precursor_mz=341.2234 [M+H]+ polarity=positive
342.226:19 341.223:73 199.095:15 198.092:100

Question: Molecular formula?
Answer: C21H28N2O2
Question: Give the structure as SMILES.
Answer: CC1(C)CC(CNCc2ccccc2OCc2ccccn2)CCO1
Question: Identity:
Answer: [(2,2-dimethyloxan-4-yl)methyl]({2-[(pyridin-2-yl)methoxy]phenyl}methyl)amine
Question: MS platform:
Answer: Bruker timsTOF Pro 2
Question: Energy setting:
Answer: 20 eV
Question: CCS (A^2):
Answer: 183.9
